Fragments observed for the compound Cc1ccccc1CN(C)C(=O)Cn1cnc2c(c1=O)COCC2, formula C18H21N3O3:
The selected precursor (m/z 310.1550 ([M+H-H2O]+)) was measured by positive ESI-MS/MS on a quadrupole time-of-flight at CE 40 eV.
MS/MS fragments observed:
78.0345 3
79.0405 4
106.0293 14
107.0612 6
108.0448 7
120.0826 13
135.0561 100
148.1127 6
